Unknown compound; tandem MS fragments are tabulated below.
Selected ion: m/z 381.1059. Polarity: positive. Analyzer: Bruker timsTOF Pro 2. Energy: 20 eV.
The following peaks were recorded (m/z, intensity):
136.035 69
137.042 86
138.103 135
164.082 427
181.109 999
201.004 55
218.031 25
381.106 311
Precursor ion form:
[M+H]+
Monoisotopic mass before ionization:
380.0977
Write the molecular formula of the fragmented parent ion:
C16H21N4O3S2+
Peak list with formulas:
181.109 C8H13N4O+, 164.082 C8H10N3O+, 138.103 C7H12N3+, 137.042 C8H9S+, 136.035 C8H8S+
Assign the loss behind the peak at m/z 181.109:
C8H8O2S2
So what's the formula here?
C16H20N4O3S2
Double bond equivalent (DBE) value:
9
Best-matching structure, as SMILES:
C1(c2nn(C)cc2NC(=O)NC2CC(C)S(=O)(=O)c3sccc32)CC1
